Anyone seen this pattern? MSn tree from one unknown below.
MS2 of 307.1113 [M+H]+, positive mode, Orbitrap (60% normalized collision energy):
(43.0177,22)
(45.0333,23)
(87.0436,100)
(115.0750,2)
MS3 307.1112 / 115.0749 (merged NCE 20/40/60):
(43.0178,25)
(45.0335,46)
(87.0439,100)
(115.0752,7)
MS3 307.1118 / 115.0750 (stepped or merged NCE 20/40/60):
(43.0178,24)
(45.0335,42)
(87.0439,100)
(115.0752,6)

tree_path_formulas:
C15H19N2O3S+, minus C9H8N2OS gives C6H11O2+
C15H19N2O3S+, minus C9H8N2OS gives C6H11O2+
Elemental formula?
C15H18N2O3S
Which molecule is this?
ethyl 4-[(3-methyl-4-oxo-3,4-dihydroquinazolin-2-yl)sulfanyl]butanoate
Report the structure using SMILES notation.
CCOC(=O)CCCSc1nc2ccccc2c(=O)n1C
